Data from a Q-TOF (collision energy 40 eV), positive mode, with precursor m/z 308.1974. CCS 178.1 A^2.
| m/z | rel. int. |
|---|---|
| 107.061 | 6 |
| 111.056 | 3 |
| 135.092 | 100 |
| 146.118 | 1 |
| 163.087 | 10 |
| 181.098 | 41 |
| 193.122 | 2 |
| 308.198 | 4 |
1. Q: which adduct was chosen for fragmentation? [M+H]+
2. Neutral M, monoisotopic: 307.1896
3. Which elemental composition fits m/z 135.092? C8H11N2+
4. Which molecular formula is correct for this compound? C16H25N3O3
5. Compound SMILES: CC(C)(C)CN(CC(=O)O)C(=O)Cc1cnn2c1CCCC2
